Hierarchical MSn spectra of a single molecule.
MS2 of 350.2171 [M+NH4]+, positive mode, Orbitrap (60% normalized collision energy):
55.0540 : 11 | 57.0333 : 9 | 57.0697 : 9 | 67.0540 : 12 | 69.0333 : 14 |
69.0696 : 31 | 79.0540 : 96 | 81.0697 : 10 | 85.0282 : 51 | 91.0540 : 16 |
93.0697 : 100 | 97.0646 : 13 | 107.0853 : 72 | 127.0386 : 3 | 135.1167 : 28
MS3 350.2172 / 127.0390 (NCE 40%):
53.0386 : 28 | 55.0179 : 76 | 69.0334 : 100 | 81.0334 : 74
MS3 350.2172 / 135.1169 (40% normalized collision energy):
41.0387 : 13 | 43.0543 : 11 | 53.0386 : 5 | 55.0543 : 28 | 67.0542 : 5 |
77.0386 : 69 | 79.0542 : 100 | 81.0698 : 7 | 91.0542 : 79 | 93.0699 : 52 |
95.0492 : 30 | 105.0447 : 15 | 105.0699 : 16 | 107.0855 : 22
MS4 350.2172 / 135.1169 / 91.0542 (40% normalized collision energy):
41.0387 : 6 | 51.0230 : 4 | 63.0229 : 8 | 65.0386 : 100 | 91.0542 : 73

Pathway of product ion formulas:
C16H32NO7+, minus C10H25NO4 gives C6H7O3+
C16H32NO7+, minus C6H17NO7 gives C10H15+, minus C3H8 gives C7H7+
Formula	C16H28O7
Smiles	CC(C)C1(OC2OC(CO)C(O)C(O)C2O)CC=C(CO)CC1
